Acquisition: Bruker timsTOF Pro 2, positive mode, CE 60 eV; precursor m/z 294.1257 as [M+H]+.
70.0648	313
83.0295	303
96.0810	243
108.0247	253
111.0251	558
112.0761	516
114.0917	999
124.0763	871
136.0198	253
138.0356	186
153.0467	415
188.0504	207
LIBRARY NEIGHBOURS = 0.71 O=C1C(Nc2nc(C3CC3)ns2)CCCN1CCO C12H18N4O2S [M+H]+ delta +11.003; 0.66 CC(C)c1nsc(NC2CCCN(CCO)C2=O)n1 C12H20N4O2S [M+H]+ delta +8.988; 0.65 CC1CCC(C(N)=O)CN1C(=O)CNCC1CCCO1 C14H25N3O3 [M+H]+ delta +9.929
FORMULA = C14H16FN3O3
FRAGMENTS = 153.0467 C7H6FN2O+, 114.0917 C6H12NO+, 112.0761 C6H10NO+, 108.0247 C6H3FN+, 70.0648 C4H8N+
SMILES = O=C1C(Nc2nc3cc(F)ccc3o2)CCCN1CCO
NAME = 3-[(5-fluoro-1,3-benzoxazol-2-yl)amino]-1-(2-hydroxyethyl)piperidin-2-one
